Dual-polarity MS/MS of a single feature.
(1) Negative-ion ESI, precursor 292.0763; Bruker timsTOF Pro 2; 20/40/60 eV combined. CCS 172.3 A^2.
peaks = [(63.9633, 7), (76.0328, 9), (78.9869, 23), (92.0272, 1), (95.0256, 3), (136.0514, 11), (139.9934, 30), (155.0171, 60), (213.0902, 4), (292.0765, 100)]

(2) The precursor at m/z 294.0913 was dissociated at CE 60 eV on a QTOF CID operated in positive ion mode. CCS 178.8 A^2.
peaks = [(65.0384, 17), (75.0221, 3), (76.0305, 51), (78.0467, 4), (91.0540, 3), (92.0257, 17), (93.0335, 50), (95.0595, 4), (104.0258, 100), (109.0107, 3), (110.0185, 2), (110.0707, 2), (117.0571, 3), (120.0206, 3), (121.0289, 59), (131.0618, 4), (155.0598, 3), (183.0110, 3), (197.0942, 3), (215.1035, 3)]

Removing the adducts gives 293.0836 from 292.0763 as [M-H]-, 293.0840 from 294.0913 as [M+H]+.
State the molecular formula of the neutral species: C13H15N3O3S. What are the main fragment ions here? from the [M+H]+ precursor, 104.0258 C5H2N3+; 95.0595 C5H7N2+; 92.0257 C4H2N3+; 78.0467 C6H6+; 76.0305 C6H4+. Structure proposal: Cc1nn(C)cc1NC(=O)c1ccc(S(C)(=O)=O)cc1.
